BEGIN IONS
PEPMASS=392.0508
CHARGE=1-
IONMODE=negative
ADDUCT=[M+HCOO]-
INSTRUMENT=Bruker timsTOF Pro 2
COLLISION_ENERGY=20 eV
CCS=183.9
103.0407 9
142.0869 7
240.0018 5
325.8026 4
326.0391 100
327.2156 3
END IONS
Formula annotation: C14H19BrFNO3
What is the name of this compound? N-{2-[(5-bromo-2-fluorophenyl)methyl]-3-hydroxypropyl}-2-ethoxyacetamide
Top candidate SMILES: CCOCC(=O)NCC(CO)Cc1cc(Br)ccc1F
